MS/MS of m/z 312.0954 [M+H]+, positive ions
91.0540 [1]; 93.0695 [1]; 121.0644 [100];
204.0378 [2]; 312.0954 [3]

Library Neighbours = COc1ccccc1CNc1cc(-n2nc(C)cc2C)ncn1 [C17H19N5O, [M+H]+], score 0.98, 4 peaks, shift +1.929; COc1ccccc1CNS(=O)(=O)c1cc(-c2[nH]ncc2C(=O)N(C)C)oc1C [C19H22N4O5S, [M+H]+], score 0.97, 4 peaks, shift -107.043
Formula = C14H12F3N3O2
Fragments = 121.0644 C8H9O+
Smiles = COc1ccccc1CNC(=O)c1nccc(C(F)(F)F)n1
Instrument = Orbitrap ID-X
Collision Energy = NCE 15%
